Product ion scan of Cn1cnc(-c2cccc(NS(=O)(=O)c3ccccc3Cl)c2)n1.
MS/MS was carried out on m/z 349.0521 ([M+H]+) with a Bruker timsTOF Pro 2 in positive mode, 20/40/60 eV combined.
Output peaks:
strong (>30%): 174.0904 349.0525 [C15H14ClN4O2S+] 147.0794 173.0825 [C9H9N4+]
medium (5-30%): 146.0718 [C8H8N3+] 119.0607
weak (<5%): 118.0529 105.0451 134.0712 120.0680 132.0564 106.0527 159.0668 [C8H7N4+]
CCS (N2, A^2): 182.0
